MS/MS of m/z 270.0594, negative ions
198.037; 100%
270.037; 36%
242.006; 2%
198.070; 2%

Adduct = [M-H]-
Neutral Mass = 271.0667
Formula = C15H13NO2S
Instrument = Orbitrap ID-X
Collision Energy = 20% (normalized)
